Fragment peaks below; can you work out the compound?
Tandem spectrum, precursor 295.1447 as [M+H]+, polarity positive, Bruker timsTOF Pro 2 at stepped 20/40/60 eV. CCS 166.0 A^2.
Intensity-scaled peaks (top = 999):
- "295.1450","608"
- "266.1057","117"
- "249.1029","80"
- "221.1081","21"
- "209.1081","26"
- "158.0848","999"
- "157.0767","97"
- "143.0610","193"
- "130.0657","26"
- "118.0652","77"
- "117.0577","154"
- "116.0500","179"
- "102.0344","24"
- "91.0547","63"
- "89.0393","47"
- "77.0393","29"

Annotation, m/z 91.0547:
C7H7+
Which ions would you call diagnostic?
77.0393 = phenyl
Candidate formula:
C18H18N2O2
Output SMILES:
CCOc1ccccc1OCc1nc(C)c2ccccc2n1
